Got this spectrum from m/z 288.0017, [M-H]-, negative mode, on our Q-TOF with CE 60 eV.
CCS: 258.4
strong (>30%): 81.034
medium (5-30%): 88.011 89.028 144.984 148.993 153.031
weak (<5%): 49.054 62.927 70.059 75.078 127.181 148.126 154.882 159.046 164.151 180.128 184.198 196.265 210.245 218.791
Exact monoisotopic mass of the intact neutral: 289.0088. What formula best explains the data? C10H9ClFN3O2S.
